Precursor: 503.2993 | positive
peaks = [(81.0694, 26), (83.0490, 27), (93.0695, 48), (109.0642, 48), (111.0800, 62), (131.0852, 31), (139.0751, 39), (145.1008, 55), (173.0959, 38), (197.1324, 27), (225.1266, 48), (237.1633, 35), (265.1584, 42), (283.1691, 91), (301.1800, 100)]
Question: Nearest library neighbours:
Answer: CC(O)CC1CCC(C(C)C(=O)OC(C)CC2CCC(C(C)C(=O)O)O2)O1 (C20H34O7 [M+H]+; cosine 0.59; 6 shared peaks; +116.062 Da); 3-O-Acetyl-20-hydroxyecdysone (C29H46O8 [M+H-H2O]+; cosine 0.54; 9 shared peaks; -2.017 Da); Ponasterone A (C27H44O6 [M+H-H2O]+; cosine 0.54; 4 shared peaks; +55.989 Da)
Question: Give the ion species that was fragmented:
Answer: [M+H-H2O]+
Question: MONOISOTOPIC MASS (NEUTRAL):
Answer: 520.3036
Question: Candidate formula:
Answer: C29H44O8
Question: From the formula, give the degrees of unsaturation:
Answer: 8
Question: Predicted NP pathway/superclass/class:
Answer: Terpenoids / Steroids / Ecdysteroids
Question: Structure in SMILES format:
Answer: CC1OC(=O)C(C)C1CC(O)C(C)(O)C1CCC2(O)C3=CC(=O)C4CC(O)C(O)CC4(C)C3CCC12C
Question: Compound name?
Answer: Cyasterone
Question: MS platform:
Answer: Orbitrap ID-X
Question: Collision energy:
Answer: NCE 60
